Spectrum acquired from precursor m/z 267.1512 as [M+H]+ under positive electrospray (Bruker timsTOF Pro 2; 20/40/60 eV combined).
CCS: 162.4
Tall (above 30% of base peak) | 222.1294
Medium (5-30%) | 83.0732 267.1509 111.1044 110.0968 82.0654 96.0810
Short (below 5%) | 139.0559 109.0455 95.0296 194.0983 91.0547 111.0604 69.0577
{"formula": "C14H19FN2O2", "groups": "amide, tertiary amine, benzene ring, piperidine, aryl fluoride", "smiles": "O=C(N)C1CCCCN1CCOc1cccc(F)c1", "name": "1-[2-(3-fluorophenoxy)ethyl]piperidine-2-carboxamide"}
